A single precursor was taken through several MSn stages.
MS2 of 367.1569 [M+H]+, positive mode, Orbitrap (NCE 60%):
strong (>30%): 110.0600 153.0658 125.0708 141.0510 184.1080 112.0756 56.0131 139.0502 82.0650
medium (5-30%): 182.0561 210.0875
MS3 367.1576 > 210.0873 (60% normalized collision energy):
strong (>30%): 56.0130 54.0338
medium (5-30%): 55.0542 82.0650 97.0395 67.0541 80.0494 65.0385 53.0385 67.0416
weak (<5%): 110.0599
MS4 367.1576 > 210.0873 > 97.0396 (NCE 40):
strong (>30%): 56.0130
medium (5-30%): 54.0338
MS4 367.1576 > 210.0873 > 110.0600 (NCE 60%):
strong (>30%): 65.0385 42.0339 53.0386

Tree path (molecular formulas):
C17H21F2N4O3+ -(C8H9F2N)-> C9H12N3O3+ -(C5H7NO2)-> C4H5N2O+
C17H21F2N4O3+ -(C8H9F2N)-> C9H12N3O3+ -(C3H4N2O2)-> C6H8NO+
FORMULA	C17H20F2N4O3
SMILES	CC(NC(=O)N1CCC2(CC1)NC(=O)N(C)C2=O)c1cccc(F)c1F
